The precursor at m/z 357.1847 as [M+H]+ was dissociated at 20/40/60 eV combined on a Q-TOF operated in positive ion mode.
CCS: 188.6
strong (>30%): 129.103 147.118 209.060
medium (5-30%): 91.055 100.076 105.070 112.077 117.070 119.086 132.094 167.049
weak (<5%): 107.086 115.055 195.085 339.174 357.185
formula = C17H28N2O4S
groups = amide, alcohol, sulfonamide, benzene ring
smiles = C(=O)(CCNS(=O)(=O)c1c(C)c(C)c(C)c(C)c1C)NCCCO
name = N-(3-hydroxypropyl)-3-(2,3,4,5,6-pentamethylbenzenesulfonamido)propanamide
